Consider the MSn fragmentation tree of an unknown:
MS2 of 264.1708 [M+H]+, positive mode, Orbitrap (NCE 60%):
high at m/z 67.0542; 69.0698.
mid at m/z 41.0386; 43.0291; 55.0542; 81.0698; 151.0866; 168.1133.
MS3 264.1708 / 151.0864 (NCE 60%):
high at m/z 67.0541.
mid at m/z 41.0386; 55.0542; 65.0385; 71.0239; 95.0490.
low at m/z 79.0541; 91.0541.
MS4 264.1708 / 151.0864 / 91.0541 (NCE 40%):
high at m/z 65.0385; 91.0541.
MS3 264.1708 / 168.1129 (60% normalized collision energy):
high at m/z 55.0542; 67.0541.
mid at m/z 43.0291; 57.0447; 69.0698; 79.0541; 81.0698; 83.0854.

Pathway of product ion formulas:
C14H22N3O2+, minus C6H11NO gives C8H11N2O+, minus CH4N2O gives C7H7+
C14H22N3O2+, minus C6H8O gives C8H14N3O+
Formula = C14H21N3O2
Smiles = O=C(Nc1nnc(CC2CCCC2)o1)C1CCCC1
